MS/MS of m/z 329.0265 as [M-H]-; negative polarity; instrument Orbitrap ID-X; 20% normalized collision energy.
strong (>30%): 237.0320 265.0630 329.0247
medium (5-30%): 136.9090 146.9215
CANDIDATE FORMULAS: C15H11ClN4OS (-1.3 ppm), C12H14N2O5S2 (-1.9 ppm), C10H15ClO10 (-4.8 ppm); 55 CHNOPSFCl formulas within 5 ppm
FORMULA: C12H14N2O5S2
NEUTRAL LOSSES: O2S (sulfur dioxide) to 265.0630
SMILES: O=C1CCS(=O)(=O)N1c1ccc(S(=O)(=O)NC2CC2)cc1
